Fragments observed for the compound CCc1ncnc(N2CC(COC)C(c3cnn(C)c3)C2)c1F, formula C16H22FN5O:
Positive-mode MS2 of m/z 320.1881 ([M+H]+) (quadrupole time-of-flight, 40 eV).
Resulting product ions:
BIG PEAKS, > 30 %: 154.0781 [C7H9FN3+]
MID-SIZE PEAKS, 5–30 %: 320.1888 [C16H23FN5O+] 121.0765 [C7H9N2+] 147.0924 95.0608 [C5H7N2+] 135.0921 [C8H11N2+] 139.0546
SMALL PEAKS, ≤ 5 %: 248.1312 [C12H15FN5+] 94.0654 [C6H8N+] 167.1184 [C9H15N2O+] 142.0781 [C6H9FN3+] 180.0937 [C9H11FN3+] 133.0763 [C8H9N2+]
Ion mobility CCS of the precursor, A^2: 179.9
